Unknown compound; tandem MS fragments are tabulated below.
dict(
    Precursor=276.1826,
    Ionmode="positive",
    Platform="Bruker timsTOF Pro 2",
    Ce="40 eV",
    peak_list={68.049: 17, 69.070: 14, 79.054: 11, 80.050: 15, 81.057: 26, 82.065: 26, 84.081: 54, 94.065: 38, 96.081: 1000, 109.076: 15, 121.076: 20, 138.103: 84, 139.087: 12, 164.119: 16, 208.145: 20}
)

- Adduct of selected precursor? [M+H]+
- Give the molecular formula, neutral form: C14H21N5O
- What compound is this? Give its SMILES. c1ccnn1CC1CCCN1Cc1noc(C(C)C)n1
